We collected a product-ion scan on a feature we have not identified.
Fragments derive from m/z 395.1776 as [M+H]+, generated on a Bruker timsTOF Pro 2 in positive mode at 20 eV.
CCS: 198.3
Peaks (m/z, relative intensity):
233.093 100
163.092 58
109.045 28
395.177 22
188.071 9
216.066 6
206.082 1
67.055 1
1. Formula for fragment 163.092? C11H12F+
2. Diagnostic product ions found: 109.045 = fluorobenzyl
3. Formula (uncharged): C23H23FN2O3
4. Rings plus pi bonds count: 13
5. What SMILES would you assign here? COc1cccc2c(=O)c(C)c(C(=O)NC(c3ccc(F)cc3)C3CCC3)[nH]c12
